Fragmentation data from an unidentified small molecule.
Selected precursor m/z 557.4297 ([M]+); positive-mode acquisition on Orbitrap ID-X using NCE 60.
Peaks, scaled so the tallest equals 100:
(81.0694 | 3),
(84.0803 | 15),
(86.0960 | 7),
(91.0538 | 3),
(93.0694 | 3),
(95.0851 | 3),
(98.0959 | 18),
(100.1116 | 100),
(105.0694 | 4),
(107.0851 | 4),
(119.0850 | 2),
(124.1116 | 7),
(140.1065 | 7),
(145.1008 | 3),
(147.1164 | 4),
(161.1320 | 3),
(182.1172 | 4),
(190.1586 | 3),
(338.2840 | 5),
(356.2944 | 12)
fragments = 356.2944 C24H38NO+; 124.1116 C8H14N+; 100.1116 C6H14N+; 98.0959 C6H12N+; 84.0803 C5H10N+
formula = C34H57N2O4+
class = Lipids and lipid-like molecules > Steroids and steroid derivatives > Steroid esters
smiles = CC(=O)OC1CC2CCC3C(CCC4(C)C3CC([N+]3(C)CCCCC3)C4OC(C)=O)C2(C)CC1N1CCCCC1
name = Vecuronium
